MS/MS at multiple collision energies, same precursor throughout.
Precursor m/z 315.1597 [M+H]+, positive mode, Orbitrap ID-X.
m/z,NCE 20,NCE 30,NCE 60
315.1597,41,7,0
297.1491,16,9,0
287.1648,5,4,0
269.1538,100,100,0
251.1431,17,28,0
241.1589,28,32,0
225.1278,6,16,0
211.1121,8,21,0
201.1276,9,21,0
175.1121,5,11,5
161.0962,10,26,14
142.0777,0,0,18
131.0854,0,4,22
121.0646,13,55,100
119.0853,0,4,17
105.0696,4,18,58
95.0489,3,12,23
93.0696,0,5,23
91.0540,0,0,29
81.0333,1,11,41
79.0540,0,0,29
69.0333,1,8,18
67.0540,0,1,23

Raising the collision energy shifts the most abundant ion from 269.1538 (C18H21O2+) to 121.0646 (C8H9O+).
Q: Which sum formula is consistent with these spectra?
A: C19H22O4
Q: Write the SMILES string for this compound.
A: CC1=CC(=O)CC2C1CCC(C)C21COC(c2ccoc2)C1=O
